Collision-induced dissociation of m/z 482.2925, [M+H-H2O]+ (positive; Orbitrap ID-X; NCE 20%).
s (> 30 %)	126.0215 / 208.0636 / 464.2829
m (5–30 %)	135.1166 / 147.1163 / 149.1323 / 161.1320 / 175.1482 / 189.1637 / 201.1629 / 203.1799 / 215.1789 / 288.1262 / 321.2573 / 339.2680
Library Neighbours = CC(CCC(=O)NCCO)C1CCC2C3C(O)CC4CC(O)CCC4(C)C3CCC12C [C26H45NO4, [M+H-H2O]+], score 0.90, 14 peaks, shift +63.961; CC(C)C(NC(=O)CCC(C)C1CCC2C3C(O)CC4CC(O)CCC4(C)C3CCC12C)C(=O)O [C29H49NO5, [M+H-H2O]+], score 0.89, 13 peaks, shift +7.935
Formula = C26H45NO6S
Fragments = 464.2829 C26H42NO4S+; 339.2680 C24H35O+; 208.0636 C7H14NO4S+; 201.1629 C15H21+; 126.0215 C2H8NO3S+
Rdbe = 5
Class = Steroids and steroid derivatives / Bile acids, alcohols and derivatives
Smiles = C12CCC(C(C)CCC(=O)NCCS(=O)(=O)O)C1(C)CCC1C2C(O)CC2CC(O)CCC21C
